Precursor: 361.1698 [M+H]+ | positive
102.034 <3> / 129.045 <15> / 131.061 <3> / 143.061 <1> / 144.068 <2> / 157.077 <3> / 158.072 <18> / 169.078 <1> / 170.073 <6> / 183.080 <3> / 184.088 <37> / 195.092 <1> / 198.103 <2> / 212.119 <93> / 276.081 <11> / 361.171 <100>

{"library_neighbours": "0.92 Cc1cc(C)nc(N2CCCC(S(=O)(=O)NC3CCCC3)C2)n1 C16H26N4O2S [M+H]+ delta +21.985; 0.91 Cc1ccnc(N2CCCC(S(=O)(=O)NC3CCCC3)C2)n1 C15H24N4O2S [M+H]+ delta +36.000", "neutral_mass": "360.1620", "formula": "C18H24N4O2S", "fragments": "276.081 C13H14N3O2S+, 212.119 C13H14N3+, 184.088 C11H10N3+, 158.072 C9H8N3+, 129.045 C8H5N2+", "smiles": "O=S(=O)(NC1CCCC1)C1CCCN(c2cnc3ccccc3n2)C1", "instrument": "Bruker timsTOF Pro 2", "collision_energy": "20/40/60 eV combined", "ccs": "183.3"}
